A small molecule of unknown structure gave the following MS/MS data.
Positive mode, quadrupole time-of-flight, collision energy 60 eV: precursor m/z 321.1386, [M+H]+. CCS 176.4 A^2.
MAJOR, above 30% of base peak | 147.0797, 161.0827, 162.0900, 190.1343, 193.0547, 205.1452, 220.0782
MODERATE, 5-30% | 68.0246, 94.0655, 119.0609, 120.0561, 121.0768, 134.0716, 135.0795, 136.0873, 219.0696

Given [M+H]+, one obtains M = 321.1386 - 1.0073 = 320.1313 Da.
Candidates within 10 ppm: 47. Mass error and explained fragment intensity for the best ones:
C15H20N4O2S +2.0 ppm, 100%
C10H15F3N8O -2.4 ppm, 82%
C12H18F2N4O4 +5.3 ppm, 82%
C17H18F2N2O2 -7.2 ppm, 80%
Final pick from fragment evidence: C15H20N4O2S, at +2.0 ppm, RDBE 8.
Top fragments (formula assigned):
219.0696 C10H11N4S+, loss of C5H10O2
205.1452 C11H17N4+, loss of C4H4O2S
193.0547 C8H9N4S+, loss of C7H12O2
161.0827 C8H9N4+, loss of C7H12O2S
Verdict: 3-({6-butyl-5,7-dimethyl-[1,2,4]triazolo[1,5-a]pyrimidin-2-yl}sulfanyl)oxolan-2-one, formula C15H20N4O2S, SMILES c1(C)c(CCCC)c(C)nc2nc(SC3CCOC3=O)nn12.
